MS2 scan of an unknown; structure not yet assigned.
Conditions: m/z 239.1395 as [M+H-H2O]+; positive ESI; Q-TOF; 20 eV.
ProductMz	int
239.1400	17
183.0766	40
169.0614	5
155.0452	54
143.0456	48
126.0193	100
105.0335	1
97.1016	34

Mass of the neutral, [M+H-H2O]+ basis: 239.1395 + 17.0033 = 256.1428 Da
11 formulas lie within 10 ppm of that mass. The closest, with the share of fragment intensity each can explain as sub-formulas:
C12H20N2O4 +1.9 ppm, 100%
C10H22F2N2OS +2.7 ppm, 100%
C7H21ClN6O2 +5.2 ppm, 100%
C12H23ClF2O +8.7 ppm, 47%
C11H23F2O2P +9.4 ppm, 45%
Coverage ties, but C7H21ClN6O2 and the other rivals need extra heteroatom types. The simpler C12H20N2O4 is right (+1.9 ppm; RDBE 4).
Interpretation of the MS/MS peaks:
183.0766 C8H11N2O3+, loss of butene (C4H8)
169.0614 C7H9N2O3+, loss of C5H10
155.0452 C6H7N2O3+, loss of C6H12
143.0456 C5H7N2O3+, loss of C7H12
126.0193 C5H4NO3+, loss of C7H15N
97.1016 C7H13+, loss of C5H6N2O3
Fragment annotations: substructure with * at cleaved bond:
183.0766 *CC(*)CNC(=O)c1cc(OC)no1
155.0452 *CNC(=O)c1cc(OC)no1
143.0456 *NC(=O)c1cc(OC)no1
126.0193 *C(=O)c1cc(OC)no1
Candidate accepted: C(C)(C)(C)CC(O)CNC(=O)c1cc(OC)no1, C12H20N2O4.
